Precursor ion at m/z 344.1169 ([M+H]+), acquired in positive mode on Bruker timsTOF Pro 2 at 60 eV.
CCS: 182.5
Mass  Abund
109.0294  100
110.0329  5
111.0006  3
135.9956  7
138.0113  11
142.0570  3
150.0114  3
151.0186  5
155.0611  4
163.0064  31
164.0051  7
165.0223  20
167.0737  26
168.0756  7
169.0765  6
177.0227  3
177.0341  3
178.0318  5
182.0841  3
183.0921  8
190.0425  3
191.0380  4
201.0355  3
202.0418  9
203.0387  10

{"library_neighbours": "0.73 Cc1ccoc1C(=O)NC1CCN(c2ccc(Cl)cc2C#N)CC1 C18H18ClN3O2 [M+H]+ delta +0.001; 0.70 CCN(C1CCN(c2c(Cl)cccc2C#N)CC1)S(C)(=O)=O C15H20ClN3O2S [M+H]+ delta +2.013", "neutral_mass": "343.1088", "formula": "C18H18ClN3O2", "smiles": "Cc1ccc(C(=O)NC2CCN(c3ccc(Cl)cc3C#N)CC2)o1"}
